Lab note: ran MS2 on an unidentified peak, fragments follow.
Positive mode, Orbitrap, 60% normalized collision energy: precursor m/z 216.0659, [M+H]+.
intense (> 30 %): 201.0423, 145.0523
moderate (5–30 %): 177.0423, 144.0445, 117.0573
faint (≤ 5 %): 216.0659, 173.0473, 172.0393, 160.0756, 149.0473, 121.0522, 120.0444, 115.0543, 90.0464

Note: [M+H]+ assumed; M = 216.0659 - 1.0073 = 215.0586 Da.
My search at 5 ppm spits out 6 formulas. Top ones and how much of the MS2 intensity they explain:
C12H9NO3 +1.8 ppm, 100%
C7H12F3NOS -2.5 ppm, 4%
C10H11F2NS +2.8 ppm, 52%
C9H10FNO4 -3.5 ppm, 11%
Anyone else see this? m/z 173.0473 fits C10H7NO2+ from C12H9NO3 but nothing from C10H11F2NS.
With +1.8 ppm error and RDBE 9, C12H9NO3 fits the fragments better than the alternatives.
Working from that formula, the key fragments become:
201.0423 C11H7NO3+, loss of a methyl radical (CH3)
173.0473 C10H7NO2+, loss of C2H3O
Substructure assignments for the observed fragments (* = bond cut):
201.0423 *Oc1c2ccoc2nc2c(O)cccc12
Which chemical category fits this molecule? Furanoquinolines
What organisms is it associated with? Zanthoxylum simulans, Zanthoxylum avicennae, among others
The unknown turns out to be Robustine; its formula is C12H9NO3 and its SMILES is COc1c2ccoc2nc2c(O)cccc12.
